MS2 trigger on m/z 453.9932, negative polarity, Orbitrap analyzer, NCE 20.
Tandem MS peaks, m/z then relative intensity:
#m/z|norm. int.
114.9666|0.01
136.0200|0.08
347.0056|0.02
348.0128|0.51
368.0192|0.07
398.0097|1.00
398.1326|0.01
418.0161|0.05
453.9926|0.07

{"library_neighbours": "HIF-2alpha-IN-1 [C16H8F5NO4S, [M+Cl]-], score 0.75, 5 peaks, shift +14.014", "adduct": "[M+Cl]-", "formula": "C17H10F5NO4S", "fragments": "418.0161 C17H9F5NO4S-, 398.0097 C17H8F4NO4S-, 368.0192 C16H9F3NO4S-, 136.0200 C7H3FNO-", "class": "Organic oxygen compounds > Organooxygen compounds > Ethers", "smiles": "N#Cc1cc(F)cc(Oc2ccc(S(=O)(=O)C(F)F)c3c2CC(F)(F)C3O)c1", "name": "(Rac)-PT2399"}
